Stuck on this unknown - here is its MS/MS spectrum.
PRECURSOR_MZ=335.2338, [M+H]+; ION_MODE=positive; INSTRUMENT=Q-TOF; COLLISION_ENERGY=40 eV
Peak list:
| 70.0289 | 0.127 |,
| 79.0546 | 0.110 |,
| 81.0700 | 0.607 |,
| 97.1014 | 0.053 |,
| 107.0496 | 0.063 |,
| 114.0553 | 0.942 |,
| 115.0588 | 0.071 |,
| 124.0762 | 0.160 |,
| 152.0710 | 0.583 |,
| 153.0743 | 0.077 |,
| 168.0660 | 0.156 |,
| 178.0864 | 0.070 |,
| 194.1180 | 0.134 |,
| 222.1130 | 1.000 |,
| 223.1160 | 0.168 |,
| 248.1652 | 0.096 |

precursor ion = C19H31N2O3+
formula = C19H30N2O3
groups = amide, morpholine
name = N-(4-cyclopropylbutan-2-yl)-6-(morpholine-4-carbonyl)cyclohex-3-ene-1-carboxamide
smiles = CC(CCC1CC1)NC(=O)C1CC=CCC1C(=O)N1CCOCC1
